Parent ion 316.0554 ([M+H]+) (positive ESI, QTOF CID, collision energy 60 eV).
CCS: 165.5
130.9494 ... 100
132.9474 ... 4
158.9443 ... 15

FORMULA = C13H18BrNO3
SMILES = CCC1(C(=O)O)CCN(Cc2ccc(Br)o2)CC1
NAME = 1-[(5-bromofuran-2-yl)methyl]-4-ethylpiperidine-4-carboxylic acid
